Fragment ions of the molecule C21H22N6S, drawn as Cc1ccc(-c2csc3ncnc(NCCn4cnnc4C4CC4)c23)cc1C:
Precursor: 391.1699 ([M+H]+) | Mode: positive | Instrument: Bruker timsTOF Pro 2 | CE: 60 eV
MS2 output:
- 168.0819 9
- 185.0432 10
- 212.0538 11
- 223.0374 7
- 224.0415 27 "C13H8N2S+"
- 238.0568 10 "C14H10N2S+"
- 239.0630 21 "C14H11N2S+"
- 252.0601 12 "C14H10N3S+"
- 266.0757 19 "C15H12N3S+"
- 267.0822 10 "C15H13N3S+"
- 282.1067 100 "C16H16N3S+"
CCS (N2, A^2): 193.4
